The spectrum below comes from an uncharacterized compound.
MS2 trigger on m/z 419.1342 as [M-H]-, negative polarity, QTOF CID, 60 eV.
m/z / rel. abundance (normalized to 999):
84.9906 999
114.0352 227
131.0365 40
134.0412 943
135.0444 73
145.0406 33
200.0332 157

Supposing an [M-H]- ion, M works out to 419.1342 + 1.0073 = 420.1415 Da.
Accurate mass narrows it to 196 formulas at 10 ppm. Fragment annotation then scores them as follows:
C21H23F2N2O3P +0.1 ppm, 100%
C13H19F3N10OS -0.3 ppm, 100%
C20H19F3N4O3 +1.3 ppm, 100%
C17H20F4N4O4 -1.4 ppm, 100%
Explained-intensity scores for C20H19F3N4O3 and C17H20F4N4O4 are indistinguishable; the molecular formula is C20H19F3N4O3 (+1.3 ppm, RDBE 12).
Fragment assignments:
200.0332 C9H5F3NO-, loss of C11H13N3O2
145.0406 C8H5N2O-, loss of C12H13F3N2O2
114.0352 C8H4N-, loss of C12H14F3N3O3
84.9906 CF3O-, loss of C19H18N4O2
It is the C20H19F3N4O3 compound drawn as CN(C)C(=O)Nc1cccc(CNC(=O)c2cc3c(OC(F)(F)F)cccc3[nH]2)c1.
